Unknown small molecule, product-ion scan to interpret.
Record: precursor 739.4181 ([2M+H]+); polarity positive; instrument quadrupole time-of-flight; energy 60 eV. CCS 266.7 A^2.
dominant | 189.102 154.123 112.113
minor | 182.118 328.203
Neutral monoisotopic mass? 369.2052
Ion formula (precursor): C42H55N6O6+
Main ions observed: 189.102 C11H13N2O+; 154.123 C9H16NO+; 112.113 C7H14N+
Annotation, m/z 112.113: C7H14N+
Formula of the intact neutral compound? C21H27N3O3
Count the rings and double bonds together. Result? 10
Detected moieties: amide, benzene ring
Give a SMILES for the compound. CC(=O)NC1(C(=O)Nc2cccc(-c3nc(C)c(C)o3)c2)CCC(C)CC1
